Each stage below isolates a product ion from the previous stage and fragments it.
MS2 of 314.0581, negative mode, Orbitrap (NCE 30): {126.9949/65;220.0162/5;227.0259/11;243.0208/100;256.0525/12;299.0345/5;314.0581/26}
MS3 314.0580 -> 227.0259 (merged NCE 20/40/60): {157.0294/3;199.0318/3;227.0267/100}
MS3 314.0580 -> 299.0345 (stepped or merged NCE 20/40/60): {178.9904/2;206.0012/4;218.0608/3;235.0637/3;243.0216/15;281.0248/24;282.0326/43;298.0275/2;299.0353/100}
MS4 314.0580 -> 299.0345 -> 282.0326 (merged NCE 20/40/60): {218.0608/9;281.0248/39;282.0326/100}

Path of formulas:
C17H13ClNO3- -(C3H5NO2)-> C14H8ClO-
C17H13ClNO3- -(CH3)-> C16H10ClNO3- -(HO)-> C16H9ClNO2-
1. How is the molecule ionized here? [M-H]-
2. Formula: C17H14ClNO3
3. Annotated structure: CN1CC(O)=C(c2ccccc2Oc2ccc(Cl)cc2)C1=O
